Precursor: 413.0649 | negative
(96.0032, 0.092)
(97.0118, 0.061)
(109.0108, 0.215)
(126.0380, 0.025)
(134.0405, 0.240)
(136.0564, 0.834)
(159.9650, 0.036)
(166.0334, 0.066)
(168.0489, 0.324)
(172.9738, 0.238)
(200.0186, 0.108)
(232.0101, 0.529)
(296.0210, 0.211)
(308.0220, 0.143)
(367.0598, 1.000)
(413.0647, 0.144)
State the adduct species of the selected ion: [M+HCOO]-
So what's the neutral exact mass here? 368.0665
Formula: C16H17FN2O3S2
Formula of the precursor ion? C17H18FN2O5S2-
Peak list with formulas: 367.0598 C16H16FN2O3S2-, 232.0101 C8H10NO3S2-, 136.0564 C8H7FN-
Inferred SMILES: CC(=O)NCCc1ccc(S(=O)(=O)N2CCc3cc(F)ccc32)s1
MS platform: Bruker timsTOF Pro 2
Collision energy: 20/40/60 eV combined
CCS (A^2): 182.5
